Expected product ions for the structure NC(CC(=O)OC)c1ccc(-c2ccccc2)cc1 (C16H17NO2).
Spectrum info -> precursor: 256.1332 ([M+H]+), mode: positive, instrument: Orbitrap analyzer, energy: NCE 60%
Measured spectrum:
Mz 91.0541 Int 4; Mz 141.0698 Int 5; Mz 152.0622 Int 3; Mz 153.0698 Int 5; Mz 154.0776 Int 20; Mz 165.0699 Int 5; Mz 167.0855 Int 5; Mz 169.1012 Int 3; Mz 178.0778 Int 5; Mz 179.0856 Int 3; Mz 181.0648 Int 42; Mz 182.0726 Int 41; Mz 197.0960 Int 100
